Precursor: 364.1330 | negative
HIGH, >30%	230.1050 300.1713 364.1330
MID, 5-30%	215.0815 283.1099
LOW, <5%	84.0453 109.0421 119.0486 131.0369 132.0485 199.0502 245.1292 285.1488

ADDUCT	[M-H]-
FORMULA	C17H23N3O4S
SMILES	COc1ccc(C(CNS(=O)(=O)Cc2ccon2)N2CCCC2)cc1
INSTRUMENT	Bruker timsTOF Pro 2
COLLISION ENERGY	20/40/60 eV combined
CCS	190.1
